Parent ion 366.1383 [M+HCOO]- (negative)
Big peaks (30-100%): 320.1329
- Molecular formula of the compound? C15H17F2N5O
- Assigned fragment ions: 320.1329 C15H16F2N5O-
- Determine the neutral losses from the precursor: CH2O2 (formic acid from the adduct) to 320.1329
- Which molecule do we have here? 3,3-difluoro-N-{3-[(2H-1,2,3,4-tetrazol-5-yl)methyl]phenyl}cyclohexane-1-carboxamide
- What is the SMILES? O=C(Nc1cccc(Cc2nn[nH]n2)c1)C1CCCC(F)(F)C1
- Instrument: Orbitrap ID-X
- Collision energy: 15% (normalized)
